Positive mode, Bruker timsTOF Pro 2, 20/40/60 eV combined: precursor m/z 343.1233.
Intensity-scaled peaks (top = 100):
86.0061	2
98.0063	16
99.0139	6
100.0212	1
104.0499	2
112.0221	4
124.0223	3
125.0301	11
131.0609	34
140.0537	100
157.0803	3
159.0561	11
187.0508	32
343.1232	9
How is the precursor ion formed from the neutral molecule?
[M+H]+
Q: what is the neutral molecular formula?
C17H18N4O2S
Structural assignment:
CCC(C)(NC(=O)Cn1c(=O)cnc2ccccc21)c1nccs1
